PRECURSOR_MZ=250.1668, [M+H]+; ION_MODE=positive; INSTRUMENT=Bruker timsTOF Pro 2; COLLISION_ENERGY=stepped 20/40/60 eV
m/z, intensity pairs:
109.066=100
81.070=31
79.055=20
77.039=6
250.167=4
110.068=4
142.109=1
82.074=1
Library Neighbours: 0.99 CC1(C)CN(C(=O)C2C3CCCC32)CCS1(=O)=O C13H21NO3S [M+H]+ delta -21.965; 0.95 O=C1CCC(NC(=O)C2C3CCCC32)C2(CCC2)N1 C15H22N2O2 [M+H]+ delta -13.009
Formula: C12H19N5O
Precursor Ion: C12H20N5O+
Smiles: CCCC(NC(=O)C1C2CCCC21)c1nnn[nH]1
